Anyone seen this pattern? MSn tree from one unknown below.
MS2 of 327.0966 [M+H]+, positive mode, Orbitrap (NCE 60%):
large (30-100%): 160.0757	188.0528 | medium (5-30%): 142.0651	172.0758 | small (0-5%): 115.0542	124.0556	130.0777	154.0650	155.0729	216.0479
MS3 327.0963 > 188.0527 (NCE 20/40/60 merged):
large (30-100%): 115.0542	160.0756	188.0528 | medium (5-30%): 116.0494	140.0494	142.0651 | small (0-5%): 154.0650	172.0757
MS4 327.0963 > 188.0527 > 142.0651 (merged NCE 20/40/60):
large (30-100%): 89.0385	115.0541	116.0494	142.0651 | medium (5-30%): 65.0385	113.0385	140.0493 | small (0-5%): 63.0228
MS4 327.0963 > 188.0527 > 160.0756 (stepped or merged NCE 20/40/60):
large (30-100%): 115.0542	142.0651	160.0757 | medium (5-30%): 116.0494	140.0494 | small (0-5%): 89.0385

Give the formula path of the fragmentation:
C18H16FN2OS+ -(C7H6FNO)-> C11H10NS+ -(CH2S)-> C10H8N+
formula	C18H15FN2OS
smiles	Cc1cc(SCC(=O)Nc2ccccc2F)nc2ccccc12
